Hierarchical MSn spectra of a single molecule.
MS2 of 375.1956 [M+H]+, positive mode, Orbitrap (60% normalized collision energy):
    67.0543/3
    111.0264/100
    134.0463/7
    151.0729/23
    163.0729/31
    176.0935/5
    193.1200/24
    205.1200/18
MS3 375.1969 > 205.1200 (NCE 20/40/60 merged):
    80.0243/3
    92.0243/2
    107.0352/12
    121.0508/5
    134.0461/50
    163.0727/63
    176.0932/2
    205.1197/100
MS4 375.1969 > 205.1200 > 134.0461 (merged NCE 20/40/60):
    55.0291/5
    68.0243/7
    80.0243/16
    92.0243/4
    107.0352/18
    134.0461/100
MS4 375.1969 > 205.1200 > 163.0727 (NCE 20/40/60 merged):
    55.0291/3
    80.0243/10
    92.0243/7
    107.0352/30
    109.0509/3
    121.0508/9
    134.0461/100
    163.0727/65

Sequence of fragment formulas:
C18H27N6OS+ -(C9H14OS)-> C9H13N6+ -(C3H6)-> C6H7N6+
Question: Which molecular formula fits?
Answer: C18H26N6OS
Question: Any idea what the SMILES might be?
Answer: CCCn1cnc2c(NCc3ccc(C)s3)nc(NC(CC)CO)nc21
Question: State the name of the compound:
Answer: GV-58
